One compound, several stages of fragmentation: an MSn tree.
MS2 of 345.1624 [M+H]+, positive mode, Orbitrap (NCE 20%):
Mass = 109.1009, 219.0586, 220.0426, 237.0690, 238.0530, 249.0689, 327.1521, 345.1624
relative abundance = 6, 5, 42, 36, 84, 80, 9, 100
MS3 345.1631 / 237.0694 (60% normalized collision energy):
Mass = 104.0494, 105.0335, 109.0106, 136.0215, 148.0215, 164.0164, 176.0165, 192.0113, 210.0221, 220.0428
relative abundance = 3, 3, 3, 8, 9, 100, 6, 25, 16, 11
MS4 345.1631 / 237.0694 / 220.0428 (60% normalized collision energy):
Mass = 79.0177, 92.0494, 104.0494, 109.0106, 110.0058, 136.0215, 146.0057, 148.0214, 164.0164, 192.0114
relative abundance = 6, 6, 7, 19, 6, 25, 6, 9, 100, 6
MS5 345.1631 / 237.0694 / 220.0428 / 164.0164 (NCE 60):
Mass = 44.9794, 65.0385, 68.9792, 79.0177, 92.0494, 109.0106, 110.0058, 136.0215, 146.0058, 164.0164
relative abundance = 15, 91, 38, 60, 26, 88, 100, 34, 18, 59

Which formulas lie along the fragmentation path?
C19H25N2O2S+, minus C8H12 gives C11H13N2O2S+, minus H3N gives C11H10NO2S+, minus C3H4O gives C8H6NOS+
Formula: C19H24N2O2S
Smiles: CCn1ccc2sc(C)c(C(=O)NCCC3=CCCCC3)c2c1=O
Name: N-[2-(CYCLOHEX-1-EN-1-YL)ETHYL]-5-ETHYL-2-METHYL-4-OXO-4H,5H-THIENO[3,2-C]PYRIDINE-3-CARBOXAMIDE
